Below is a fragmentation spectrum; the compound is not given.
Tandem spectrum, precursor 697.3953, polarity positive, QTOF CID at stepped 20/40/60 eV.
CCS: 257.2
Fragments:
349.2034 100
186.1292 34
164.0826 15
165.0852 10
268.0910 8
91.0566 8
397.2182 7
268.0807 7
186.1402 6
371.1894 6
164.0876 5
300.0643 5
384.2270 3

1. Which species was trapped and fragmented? [2M+H]+
2. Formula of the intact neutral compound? C21H24N4O
3. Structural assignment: Cn1cc(NC(=O)N2C3C=C(c4ccccc4)CC2CC3)c(C2CC2)n1
4. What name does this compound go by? N-(3-cyclopropyl-1-methyl-1H-pyrazol-4-yl)-3-phenyl-8-azabicyclo[3.2.1]oct-2-ene-8-carboxamide
